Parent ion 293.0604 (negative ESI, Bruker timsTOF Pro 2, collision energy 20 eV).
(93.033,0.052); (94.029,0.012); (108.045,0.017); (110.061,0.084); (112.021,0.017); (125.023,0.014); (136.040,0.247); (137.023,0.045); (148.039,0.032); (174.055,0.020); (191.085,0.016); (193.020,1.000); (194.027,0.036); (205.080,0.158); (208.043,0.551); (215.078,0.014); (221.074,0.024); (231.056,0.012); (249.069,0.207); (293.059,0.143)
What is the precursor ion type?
[M-H]-
Anyone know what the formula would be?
C13H14N2O4S
What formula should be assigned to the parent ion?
C13H13N2O4S-
Annotated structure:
Cc1nc(C)c(C(=O)NCc2cc(C(=O)O)c(C)o2)s1
